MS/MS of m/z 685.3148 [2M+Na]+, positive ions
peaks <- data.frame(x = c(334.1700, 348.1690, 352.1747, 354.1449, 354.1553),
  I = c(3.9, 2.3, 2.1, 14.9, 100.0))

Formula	C16H21N5O3
Precursor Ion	C32H42N10NaO6+
Instrument	Bruker timsTOF Pro 2
Collision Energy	20 eV
Ccs	248.2
